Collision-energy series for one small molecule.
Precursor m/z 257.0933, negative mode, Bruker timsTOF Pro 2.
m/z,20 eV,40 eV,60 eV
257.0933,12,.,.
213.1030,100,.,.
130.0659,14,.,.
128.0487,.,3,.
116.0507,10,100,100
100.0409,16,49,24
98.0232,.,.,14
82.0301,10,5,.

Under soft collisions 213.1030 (C13H13N2O-) leads; under hard collisions 116.0507 (C8H6N-) leads.
Name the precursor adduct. [M-H]-. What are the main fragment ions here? 213.1030 C13H13N2O-, 130.0659 C9H8N-, 116.0507 C8H6N-, 100.0409 C4H6NO2-, 98.0232 C4H4NO2-. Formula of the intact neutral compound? C14H14N2O3. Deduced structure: O=C(O)C1CN(C(=O)Cn2ccc3ccccc32)C1.
